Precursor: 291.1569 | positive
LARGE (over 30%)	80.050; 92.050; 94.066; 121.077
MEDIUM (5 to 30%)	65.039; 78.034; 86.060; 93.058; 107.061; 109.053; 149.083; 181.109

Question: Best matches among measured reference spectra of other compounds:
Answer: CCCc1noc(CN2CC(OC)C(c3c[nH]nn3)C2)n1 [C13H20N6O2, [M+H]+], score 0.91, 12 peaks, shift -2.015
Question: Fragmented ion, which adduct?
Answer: [M+H]+
Question: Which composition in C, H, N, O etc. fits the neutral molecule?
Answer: C13H18N6O2
Question: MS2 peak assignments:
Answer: 181.109 C8H13N4O+; 149.083 C7H9N4+; 107.061 C6H7N2+; 94.066 C6H8N+; 93.058 C6H7N+; 92.050 C6H6N+; 86.060 C4H8NO+; 80.050 C5H6N+
Question: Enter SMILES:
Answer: COC1CN(Cc2nc(C3CC3)no2)CC1c1c[nH]nn1
Question: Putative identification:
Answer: 3-cyclopropyl-5-{[(3S,4S)-3-methoxy-4-(1H-1,2,3-triazol-4-yl)pyrrolidin-1-yl]methyl}-1,2,4-oxadiazole
Question: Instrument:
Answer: Bruker timsTOF Pro 2
Question: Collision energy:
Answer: 60 eV
Question: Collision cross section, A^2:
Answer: 169.3
